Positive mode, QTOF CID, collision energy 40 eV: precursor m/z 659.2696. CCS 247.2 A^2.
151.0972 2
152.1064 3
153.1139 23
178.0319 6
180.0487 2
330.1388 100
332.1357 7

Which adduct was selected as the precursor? [2M+H]+
Anyone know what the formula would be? C16H19N5OS
Deduced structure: c12nnc(CC)n1CCN(Cc1nc(-c3ccsc3)oc1C)C2
